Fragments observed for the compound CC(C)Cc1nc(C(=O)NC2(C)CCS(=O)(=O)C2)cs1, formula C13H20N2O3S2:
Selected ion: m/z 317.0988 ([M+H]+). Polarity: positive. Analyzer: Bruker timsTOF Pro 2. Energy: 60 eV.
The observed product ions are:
strong (>30%): 168.049
medium (5-30%): 186.059 150.038 140.054 99.027 98.006 84.975 83.991 82.066 79.055
weak (<5%): 167.064 125.018 124.023 106.066 97.011
CCS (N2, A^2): 172.7
